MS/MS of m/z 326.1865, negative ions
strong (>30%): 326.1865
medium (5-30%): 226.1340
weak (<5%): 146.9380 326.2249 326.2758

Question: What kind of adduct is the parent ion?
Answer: [M-H]-
Question: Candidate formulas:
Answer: C14H25F4N3O (+1.2 ppm), C19H25N3O2 (-2.8 ppm), C12H30FN5S2 (+3.4 ppm), C12H30N3O5P (+4.5 ppm); 14 CHNOPSFCl formulas within 5 ppm
Question: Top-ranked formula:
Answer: C19H25N3O2
Question: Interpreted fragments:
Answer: 226.1340 C14H16N3-
Question: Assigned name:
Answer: tert-Butyl 3-(4-phenyl-1H-imidazol-2-yl)piperidine-1-carboxylate
Question: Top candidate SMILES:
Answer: CC(C)(C)OC(=O)N1CCCC(c2ncc(-c3ccccc3)[nH]2)C1
Question: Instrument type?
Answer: Orbitrap ID-X
Question: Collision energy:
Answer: 20% (normalized)
